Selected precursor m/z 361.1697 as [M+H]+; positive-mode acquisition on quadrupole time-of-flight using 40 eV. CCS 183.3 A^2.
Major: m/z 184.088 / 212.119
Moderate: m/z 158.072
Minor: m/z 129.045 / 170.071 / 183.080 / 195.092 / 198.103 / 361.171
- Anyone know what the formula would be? C18H24N4O2S
- Molecular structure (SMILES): O=S(=O)(NC1CCCC1)C1CCCN(c2cnc3ccccc3n2)C1
- State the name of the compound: N-cyclopentyl-1-(quinoxalin-2-yl)piperidine-3-sulfonamide
